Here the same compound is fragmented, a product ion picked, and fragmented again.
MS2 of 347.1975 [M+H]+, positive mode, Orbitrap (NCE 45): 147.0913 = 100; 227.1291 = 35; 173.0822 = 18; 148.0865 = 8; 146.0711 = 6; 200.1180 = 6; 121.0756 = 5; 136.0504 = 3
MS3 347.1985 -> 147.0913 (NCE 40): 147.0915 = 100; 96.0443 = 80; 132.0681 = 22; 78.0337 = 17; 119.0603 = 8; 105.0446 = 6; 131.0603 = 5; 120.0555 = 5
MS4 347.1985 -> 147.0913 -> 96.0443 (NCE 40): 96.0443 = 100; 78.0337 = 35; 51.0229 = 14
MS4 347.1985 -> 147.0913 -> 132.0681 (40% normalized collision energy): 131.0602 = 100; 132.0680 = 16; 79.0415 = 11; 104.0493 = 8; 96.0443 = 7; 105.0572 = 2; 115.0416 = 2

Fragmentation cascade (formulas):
C20H23N6+ -(C11H12N4)-> C9H11N2+ -(CH3)-> C8H8N2+
{"formula": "C20H22N6", "name": "6-METHYL-3-(3-METHYLPHENYL)-5-[4-(PYRIDIN-2-YL)PIPERAZIN-1-YL]-1,2,4-TRIAZINE", "smiles": "Cc1cccc(-c2nnc(C)c(N3CCN(c4ccccn4)CC3)n2)c1"}
